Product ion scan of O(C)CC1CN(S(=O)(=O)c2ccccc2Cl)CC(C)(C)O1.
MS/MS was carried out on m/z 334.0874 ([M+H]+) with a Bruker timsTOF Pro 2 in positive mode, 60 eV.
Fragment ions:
74.0166 (40), 75.0243 (76), 82.0657 (21), 84.0819 (999), 111.0004 (691), 130.9723 (31), 139.0068 (54)
Collision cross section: 167.4
